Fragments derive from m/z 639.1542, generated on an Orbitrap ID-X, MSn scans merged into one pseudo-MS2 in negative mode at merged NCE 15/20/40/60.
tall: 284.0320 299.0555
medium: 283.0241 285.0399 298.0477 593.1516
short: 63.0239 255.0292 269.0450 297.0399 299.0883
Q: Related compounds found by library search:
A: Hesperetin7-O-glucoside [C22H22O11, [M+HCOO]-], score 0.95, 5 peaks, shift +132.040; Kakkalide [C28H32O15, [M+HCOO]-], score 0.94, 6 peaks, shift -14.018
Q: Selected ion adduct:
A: [M+HCOO]-
Q: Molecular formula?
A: C27H30O15
Q: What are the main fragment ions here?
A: 593.1516 C27H29O15-, 299.0555 C16H11O6-, 298.0477 C16H10O6-, 297.0399 C16H9O6-, 285.0399 C15H9O6-, 284.0320 C15H8O6-, 283.0241 C15H7O6-, 255.0292 C14H7O5-
Q: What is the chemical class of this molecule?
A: Flavonoids
Q: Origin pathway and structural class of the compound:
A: Shikimates and Phenylpropanoids; Flavonoids; Flavones
Q: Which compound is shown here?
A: 3'-Methoxyapiin
Q: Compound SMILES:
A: COc1cc(-c2cc(=O)c3c(O)cc(OC4OC(CO)C(O)C(O)C4OC4OCC(O)(CO)C4O)cc3o2)ccc1O
